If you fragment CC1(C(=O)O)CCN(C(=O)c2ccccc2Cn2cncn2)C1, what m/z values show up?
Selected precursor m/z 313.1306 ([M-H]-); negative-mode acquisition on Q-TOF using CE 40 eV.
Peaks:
184.0517:6[C10H6N3O-] 131.0615:16 68.0248:100[C2H2N3-]
Collision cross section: 171.7
